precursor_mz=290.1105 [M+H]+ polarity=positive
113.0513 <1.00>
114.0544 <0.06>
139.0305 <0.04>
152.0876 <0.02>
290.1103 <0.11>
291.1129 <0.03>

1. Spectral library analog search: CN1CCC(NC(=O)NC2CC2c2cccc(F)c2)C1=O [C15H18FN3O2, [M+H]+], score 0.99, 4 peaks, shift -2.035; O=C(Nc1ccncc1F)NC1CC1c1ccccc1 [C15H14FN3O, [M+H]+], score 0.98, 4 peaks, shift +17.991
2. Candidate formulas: C17H17ClFN (-0.5 ppm), C15H13F2N3O (+1.9 ppm), C8H21FN3O3PS (+2.4 ppm), C11H20N3O2PS (+6.4 ppm), C10H22ClFNO3P (+7.7 ppm); 31 CHNOPSFCl formulas within 10 ppm
3. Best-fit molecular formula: C15H13F2N3O
4. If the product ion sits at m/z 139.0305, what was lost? C9H10FN
5. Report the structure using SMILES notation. O=C(Nc1ccncc1F)NC1CC1c1ccccc1F
6. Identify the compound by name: 3-[2-(2-fluorophenyl)cyclopropyl]-1-(3-fluoropyridin-4-yl)urea
7. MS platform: Bruker timsTOF Pro 2
8. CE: 20 eV
9. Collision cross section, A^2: 164.1
